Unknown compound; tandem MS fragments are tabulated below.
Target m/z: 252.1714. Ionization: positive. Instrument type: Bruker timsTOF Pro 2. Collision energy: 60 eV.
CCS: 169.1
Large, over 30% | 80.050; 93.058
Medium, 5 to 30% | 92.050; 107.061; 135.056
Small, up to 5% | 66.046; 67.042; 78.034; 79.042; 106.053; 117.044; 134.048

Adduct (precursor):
[M+H]+
Elemental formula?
C13H21N3O2
Structure, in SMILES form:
CC(C)(C)C(O)CNC(=O)NCc1ccncc1
Common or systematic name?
3-(2-hydroxy-3,3-dimethylbutyl)-1-[(pyridin-4-yl)methyl]urea
